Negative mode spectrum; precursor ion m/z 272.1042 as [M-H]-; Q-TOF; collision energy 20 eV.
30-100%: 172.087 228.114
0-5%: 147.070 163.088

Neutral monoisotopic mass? 273.1113
Top-ranked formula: C14H15N3O3
Losses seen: CO2 (carbon dioxide) to 228.114
Which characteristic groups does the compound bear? carboxylic acid, amide, benzene ring, pyrazole
SMILES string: CCC(=O)Nc1cccc(-n2ncc(C(=O)O)c2C)c1
